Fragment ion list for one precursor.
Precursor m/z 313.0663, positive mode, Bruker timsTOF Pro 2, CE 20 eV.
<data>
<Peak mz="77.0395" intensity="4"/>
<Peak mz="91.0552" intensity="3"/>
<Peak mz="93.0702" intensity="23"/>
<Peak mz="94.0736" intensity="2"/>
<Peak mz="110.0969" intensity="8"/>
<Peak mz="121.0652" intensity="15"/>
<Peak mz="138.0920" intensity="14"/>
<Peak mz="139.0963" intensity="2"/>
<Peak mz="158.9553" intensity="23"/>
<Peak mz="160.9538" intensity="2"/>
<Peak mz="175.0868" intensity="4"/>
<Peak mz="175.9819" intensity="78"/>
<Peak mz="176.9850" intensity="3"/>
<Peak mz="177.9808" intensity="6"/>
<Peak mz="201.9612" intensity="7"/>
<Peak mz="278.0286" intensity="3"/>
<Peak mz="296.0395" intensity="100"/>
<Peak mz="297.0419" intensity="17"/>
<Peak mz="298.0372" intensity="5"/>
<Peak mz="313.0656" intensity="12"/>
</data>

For [M+H]+ the neutral molecule weighs 313.0663 - 1.0073 = 312.0590.
Allowing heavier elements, C12H17BrN4O fits at +1.4 ppm (RDBE 6).
Fragment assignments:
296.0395 C12H15BrN3O+, loss of ammonia (H3N)
201.9612 C5H5BrN3O+, loss of C7H13N
175.9819 C4H7BrN3+, loss of C8H11NO
175.0868 C10H11N2O+, loss of C2H7BrN2
158.9553 C4H4BrN2+, loss of C8H14N2O
138.0920 C8H12NO+, loss of C4H6BrN3
121.0652 C8H9O+, loss of C4H9BrN4
110.0969 C7H12N+, loss of C5H6BrN3O
93.0702 C7H9+, loss of C5H9BrN4O
Fragments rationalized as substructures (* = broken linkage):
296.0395 *C1CC2CC(C(=O)NCc3[nH]ncc3Br)CC12
201.9612 *C(=O)NCc1[nH]ncc1Br
175.9819 *NCc1[nH]ncc1Br
158.9553 *Cc1[nH]ncc1Br
Pretty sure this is NC1CC2CC(C(=O)NCc3[nH]ncc3Br)CC12 - formula checks out as C12H17BrN4O.
Stereoisomers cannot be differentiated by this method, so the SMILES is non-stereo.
